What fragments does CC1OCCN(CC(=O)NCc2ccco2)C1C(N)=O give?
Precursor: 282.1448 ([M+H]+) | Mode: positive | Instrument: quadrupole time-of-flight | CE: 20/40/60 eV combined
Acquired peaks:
strong (>30%): 81.034 100.076 112.076 237.124
medium (5-30%): 84.045 99.068 156.090 157.098 282.146
